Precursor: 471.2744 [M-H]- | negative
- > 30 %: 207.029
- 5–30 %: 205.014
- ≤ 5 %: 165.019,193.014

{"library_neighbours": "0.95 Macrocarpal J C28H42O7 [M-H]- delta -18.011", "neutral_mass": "472.2825", "candidate_formulas": "C28H40O6 (-1.7 ppm), C23H44Cl2F2N2O (+3.8 ppm), C24H41F5OS (+3.9 ppm), C29H36N4O2 (-4.6 ppm); 56 CHNOPSFCl formulas within 5 ppm", "formula": "C28H40O6", "fragments": "207.029 C10H7O5-, 205.014 C10H5O5-, 193.014 C9H5O5-", "class": "Prenol lipids / Sesquiterpenoids", "groups": "aldehyde, phenol, alcohol, benzene ring", "smiles": "CC(C)CC(c1c(O)c(C=O)c(O)c(C=O)c1O)C1(C)CCC2C1C1C(CCC2(C)O)C1(C)C", "reported_from": "Eucalyptus globulus, Eucalyptus macrocarpa, Eucalyptus viminalis, Eucalyptus sideroxylon and others", "instrument": "Orbitrap ID-X", "collision_energy": "60% (normalized)"}
